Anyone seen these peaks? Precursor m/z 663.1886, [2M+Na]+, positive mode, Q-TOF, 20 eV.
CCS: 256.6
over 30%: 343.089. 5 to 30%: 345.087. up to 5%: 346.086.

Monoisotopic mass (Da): 320.0995
Deduce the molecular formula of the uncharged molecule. C16H17FN2O2S
DBE: 9
